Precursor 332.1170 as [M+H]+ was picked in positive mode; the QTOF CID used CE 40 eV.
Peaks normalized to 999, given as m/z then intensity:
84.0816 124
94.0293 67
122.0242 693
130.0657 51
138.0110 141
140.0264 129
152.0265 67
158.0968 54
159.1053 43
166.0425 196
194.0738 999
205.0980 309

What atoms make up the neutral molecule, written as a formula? C17H18ClN3O2
Functional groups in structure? amide, phenol, aniline nitrogen, benzene ring, pyridine, piperidine, aryl chloride
What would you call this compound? N-[1-(2-chlorophenyl)piperidin-3-yl]-6-hydroxypyridine-3-carboxamide
Tentative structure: O=C(NC1CCCN(c2ccccc2Cl)C1)c1ccc(O)nc1
